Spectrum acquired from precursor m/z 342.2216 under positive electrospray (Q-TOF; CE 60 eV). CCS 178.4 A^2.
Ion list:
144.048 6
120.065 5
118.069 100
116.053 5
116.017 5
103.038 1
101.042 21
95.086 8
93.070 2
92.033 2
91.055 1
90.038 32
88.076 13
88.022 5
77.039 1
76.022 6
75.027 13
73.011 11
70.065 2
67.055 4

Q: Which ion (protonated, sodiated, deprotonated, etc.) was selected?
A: [M+H]+
Q: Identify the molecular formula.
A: C17H31N3O2S
Q: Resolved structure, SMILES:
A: O=C(NCC1(N2CCOCC2)CCCCC1)N1CCCSCC1
Q: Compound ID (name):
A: N-{[1-(morpholin-4-yl)cyclohexyl]methyl}-1,4-thiazepane-4-carboxamide
